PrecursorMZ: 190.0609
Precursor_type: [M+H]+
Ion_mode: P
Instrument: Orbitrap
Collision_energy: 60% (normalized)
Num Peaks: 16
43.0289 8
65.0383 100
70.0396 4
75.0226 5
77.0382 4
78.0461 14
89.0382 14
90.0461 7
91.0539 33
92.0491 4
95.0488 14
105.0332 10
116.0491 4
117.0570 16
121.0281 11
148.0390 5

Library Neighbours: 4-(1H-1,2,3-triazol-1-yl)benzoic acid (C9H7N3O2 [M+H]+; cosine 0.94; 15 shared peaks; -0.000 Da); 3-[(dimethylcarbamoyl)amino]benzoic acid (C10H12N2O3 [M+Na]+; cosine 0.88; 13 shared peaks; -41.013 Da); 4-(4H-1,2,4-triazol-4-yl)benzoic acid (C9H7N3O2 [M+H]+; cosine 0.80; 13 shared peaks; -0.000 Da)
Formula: C9H7N3O2
Fragments: 95.0488 C6H7O+, 89.0382 C7H5+, 78.0461 C6H6+
Diagnostic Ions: 105.0332 = benzoyl, 77.0382 = phenyl
Smiles: c1ccc(C(=O)O)cc1-n1ccnn1
Name: 3-(1H-1,2,3-triazol-1-yl)benzoic acid
